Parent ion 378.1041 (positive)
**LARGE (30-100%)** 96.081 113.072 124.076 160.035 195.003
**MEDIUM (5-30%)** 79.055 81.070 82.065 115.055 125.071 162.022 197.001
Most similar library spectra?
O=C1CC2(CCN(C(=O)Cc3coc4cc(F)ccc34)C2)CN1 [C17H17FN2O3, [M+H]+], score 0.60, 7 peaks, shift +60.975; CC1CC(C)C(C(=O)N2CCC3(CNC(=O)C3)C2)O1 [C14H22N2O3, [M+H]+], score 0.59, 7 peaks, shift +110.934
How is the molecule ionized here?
[M+H]+
Formulas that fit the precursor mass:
C18H20ClN3O2S (+0.9 ppm), C11H11F4N9O2 (-1.0 ppm), C11H16F5N5O2S (+6.2 ppm), C13H12FN9O4 (-7.4 ppm); 127 CHNOPSFCl formulas within 10 ppm
Which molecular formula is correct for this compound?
C18H20ClN3O2S
Please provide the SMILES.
Cc1c(CNC(=O)N2CCC3(CNC(=O)C3)C2)sc2ccc(Cl)cc12
Assigned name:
N-[(5-chloro-3-methyl-1-benzothiophen-2-yl)methyl]-8-oxo-2,7-diazaspiro[4.4]nonane-2-carboxamide
Instrument:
Bruker timsTOF Pro 2
Collision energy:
60 eV
CCS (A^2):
196.1
